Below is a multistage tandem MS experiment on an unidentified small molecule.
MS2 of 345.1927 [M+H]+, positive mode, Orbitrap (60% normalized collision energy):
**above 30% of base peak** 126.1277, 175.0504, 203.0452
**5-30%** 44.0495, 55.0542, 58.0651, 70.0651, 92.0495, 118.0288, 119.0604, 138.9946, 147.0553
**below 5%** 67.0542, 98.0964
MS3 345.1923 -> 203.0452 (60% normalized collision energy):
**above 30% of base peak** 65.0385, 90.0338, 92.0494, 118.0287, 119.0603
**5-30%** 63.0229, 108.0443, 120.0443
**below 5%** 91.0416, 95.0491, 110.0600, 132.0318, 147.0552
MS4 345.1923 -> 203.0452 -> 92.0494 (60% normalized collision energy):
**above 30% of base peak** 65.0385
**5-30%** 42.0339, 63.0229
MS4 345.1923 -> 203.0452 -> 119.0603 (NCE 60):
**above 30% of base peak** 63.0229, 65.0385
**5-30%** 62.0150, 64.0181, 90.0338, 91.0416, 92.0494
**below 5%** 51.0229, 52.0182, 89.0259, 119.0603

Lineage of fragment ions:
C18H25N4O3+ -(C8H18N2)-> C10H7N2O3+ -(C4HNO3)-> C6H6N+
C18H25N4O3+ -(C8H18N2)-> C10H7N2O3+ -(C3O3)-> C7H7N2+
Which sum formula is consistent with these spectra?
C18H24N4O3
Any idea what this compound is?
N-[2-(1-methylpiperidin-4-yl)ethyl]-2,5-dioxo-2,3,4,5-tetrahydro-1H-1,4-benzodiazepine-8-carboxamide
Inferred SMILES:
CN1CCC(CCNC(=O)c2ccc3c(c2)NC(=O)CNC3=O)CC1
